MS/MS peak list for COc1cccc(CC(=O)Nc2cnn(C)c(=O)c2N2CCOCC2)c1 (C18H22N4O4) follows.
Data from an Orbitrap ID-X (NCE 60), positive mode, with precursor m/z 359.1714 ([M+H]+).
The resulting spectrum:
91.0541 Th, 13
95.0490 Th, 3
121.0647 Th, 100
139.0614 Th, 3
165.0771 Th, 5
167.0927 Th, 43
209.1035 Th, 5
211.1190 Th, 17
